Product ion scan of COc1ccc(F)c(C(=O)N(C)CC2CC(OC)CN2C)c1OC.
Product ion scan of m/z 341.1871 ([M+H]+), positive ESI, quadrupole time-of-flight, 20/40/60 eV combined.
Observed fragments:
96.0819;12 | 128.1079;32 | 139.0198;9 | 140.0276;13 | 168.0226;8 | 183.0461;32 | 309.1624;5 | 341.1892;100
